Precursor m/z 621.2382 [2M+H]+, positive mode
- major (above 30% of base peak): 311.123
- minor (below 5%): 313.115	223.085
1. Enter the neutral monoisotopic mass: 310.1151
2. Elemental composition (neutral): C15H19FN2O2S
3. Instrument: Bruker timsTOF Pro 2
4. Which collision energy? 20 eV
5. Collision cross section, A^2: 235.5
